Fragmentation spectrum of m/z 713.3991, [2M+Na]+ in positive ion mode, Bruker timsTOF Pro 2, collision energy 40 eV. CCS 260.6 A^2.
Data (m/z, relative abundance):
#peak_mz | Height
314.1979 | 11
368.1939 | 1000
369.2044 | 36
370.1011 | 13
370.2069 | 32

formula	C19H27N3O3
